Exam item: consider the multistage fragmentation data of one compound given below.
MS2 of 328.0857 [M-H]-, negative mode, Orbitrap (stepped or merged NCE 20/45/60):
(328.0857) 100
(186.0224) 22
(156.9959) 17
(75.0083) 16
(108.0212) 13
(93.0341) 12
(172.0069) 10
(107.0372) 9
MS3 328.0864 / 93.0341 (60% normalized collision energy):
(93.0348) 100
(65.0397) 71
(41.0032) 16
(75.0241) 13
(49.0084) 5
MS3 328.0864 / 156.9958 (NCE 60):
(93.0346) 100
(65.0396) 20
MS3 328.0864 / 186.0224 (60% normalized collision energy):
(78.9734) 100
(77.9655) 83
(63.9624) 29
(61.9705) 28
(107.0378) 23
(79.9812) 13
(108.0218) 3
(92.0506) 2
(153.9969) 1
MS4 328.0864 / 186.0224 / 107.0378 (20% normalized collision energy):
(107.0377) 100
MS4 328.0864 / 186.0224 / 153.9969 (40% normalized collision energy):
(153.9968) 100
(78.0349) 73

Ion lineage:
C14H18NO6S-, minus C8H13NO5S gives C6H5O-
C14H18NO6S-, minus C8H13NO3 gives C6H5O3S-
C14H18NO6S-, minus C7H10O3 gives C7H8NO3S-, minus CH3O2S gives C6H5NO-
C14H18NO6S-, minus C7H10O3 gives C7H8NO3S-, minus CH4O gives C6H4NO2S-
What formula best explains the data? C14H19NO6S
Candidate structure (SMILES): COc1ccccc1S(=O)(=O)N1CCC(OCC(=O)O)CC1
